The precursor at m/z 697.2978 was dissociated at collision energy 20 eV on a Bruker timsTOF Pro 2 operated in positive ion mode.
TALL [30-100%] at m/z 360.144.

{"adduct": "[2M+Na]+", "formula": "C18H19N5O2", "fragments": "360.144 C18H19N5NaO2+"}
